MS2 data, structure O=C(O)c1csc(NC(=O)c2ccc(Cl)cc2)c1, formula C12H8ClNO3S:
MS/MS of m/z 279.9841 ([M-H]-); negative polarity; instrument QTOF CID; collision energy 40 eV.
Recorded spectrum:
M/Z	height	Ion
178.007	1.00
80.981	0.50	C4HS-
202.006	0.40
170.968	0.11
154.008	0.10	C7H5ClNO-
111.001	0.08	C6H4Cl-
194.968	0.07
135.994	0.04
97.000	0.03	C4H3NS-
150.011	0.02
150.998	0.02
235.995	0.02	C11H7ClNOS-
96.998	0.02
